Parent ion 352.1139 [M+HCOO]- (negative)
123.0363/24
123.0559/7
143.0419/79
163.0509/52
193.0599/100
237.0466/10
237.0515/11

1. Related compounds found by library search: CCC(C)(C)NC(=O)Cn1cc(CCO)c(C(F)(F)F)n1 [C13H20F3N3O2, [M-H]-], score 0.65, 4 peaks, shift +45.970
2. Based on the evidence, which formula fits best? C12H16F3N3O3
3. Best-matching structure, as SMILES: O=C(Cn1cc(CCO)c(C(F)(F)F)n1)N1CCOCC1
4. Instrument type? Bruker timsTOF Pro 2
5. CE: 40 eV
6. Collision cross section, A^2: 169.3
